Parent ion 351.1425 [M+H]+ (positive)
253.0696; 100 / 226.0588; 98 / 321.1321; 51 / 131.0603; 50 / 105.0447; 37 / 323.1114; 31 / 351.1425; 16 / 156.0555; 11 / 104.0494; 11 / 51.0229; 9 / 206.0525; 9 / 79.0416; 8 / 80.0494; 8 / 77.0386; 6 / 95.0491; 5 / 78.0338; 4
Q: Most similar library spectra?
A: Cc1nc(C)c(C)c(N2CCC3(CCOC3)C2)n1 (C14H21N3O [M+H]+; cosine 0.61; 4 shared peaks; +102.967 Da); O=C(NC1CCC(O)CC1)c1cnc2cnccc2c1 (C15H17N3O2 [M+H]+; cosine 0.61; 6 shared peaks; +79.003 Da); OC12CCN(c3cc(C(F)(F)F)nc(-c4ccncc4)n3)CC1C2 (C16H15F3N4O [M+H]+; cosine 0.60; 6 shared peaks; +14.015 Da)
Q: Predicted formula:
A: C17H17F3N4O
Q: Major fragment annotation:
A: 323.1114 C15H14F3N4O+; 321.1321 C16H16F3N4+; 253.0696 C11H8F3N4+; 226.0588 C10H7F3N3+; 206.0525 C10H6F2N3+; 156.0555 C9H6N3+; 80.0494 C5H6N+; 51.0229 C4H3+
Q: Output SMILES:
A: FC(F)(F)c1cc(N2CCC3(CCO3)CC2)nc(-c2ccncc2)n1
Q: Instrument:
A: Orbitrap ID-X, MSn scans merged into one pseudo-MS2
Q: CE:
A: merged NCE 20/40/60
